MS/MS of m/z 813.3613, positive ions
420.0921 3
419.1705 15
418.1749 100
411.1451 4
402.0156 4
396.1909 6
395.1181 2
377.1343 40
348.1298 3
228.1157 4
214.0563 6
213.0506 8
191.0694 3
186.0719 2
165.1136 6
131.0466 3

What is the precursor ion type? [2M+Na]+. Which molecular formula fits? C22H25N3O4. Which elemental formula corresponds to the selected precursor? C44H50N6NaO8+. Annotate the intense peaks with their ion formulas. 418.1749 C22H25N3NaO4+; 131.0466 C7H8NaO+. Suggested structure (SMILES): C(=C)COc1ccc(C(=O)N2CCC(C(=O)Nc3ccccn3)CC2)cc1OC. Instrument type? Bruker timsTOF Pro 2. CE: 60 eV.
